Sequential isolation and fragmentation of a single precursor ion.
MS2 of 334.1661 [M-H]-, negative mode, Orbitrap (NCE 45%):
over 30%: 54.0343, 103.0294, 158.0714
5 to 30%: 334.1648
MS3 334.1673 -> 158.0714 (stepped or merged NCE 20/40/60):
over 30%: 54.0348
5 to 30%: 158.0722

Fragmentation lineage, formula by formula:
C19H20N5O- -(C10H12N2O)-> C9H8N3-
formula	C19H21N5O
smiles	CN(C)c1cccc(C(=O)NCc2cc(-c3cccnc3)nn2C)c1
